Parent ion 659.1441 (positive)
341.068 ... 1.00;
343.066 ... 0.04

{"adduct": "[2M+Na]+", "neutral_mass": "318.0771", "formula": "C16H15ClN2O3", "instrument": "Bruker timsTOF Pro 2", "collision_energy": "40 eV", "ccs": "239.4"}
